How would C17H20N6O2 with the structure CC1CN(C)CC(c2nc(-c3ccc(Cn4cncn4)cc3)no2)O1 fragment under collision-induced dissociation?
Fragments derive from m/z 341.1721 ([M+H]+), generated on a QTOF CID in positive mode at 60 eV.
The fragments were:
5–30 %: 71.073 [C4H9N+], 72.080 [C4H10N+], 89.039 [C7H5+], 96.081 [C6H10N+], 104.050, 116.049, 131.060 [C8H7N2+]
> 30 %: 70.065 [C4H8N+], 84.080 [C5H10N+], 86.096 [C5H12N+], 114.092 [C6H12NO+], 132.045
CCS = 199.3
